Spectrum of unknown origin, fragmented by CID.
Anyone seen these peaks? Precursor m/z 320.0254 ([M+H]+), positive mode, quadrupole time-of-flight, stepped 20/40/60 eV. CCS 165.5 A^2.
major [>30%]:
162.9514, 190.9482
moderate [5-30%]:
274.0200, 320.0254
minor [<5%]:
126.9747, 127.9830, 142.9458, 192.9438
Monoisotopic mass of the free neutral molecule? 319.0178. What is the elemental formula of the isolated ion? C13H13Cl2FNO3+. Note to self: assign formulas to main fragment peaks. 274.0200 C12H11Cl2FNO+, 190.9482 C7H2Cl2FO+, 162.9514 C6H2Cl2F+, 127.9830 C6H2ClF+. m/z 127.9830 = C6H2ClF+. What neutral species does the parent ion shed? CH2O2 (formic acid (or H2O + CO)) to 274.0200. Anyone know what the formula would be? C13H12Cl2FNO3. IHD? 7. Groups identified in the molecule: carboxylic acid, amide, benzene ring, pyrrolidine, aryl fluoride, aryl chloride. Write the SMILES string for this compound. C(=O)(O)C1(C)CCN(C(=O)c2cc(F)c(Cl)cc2Cl)C1. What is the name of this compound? 1-(2,4-dichloro-5-fluorobenzoyl)-3-methylpyrrolidine-3-carboxylic acid.
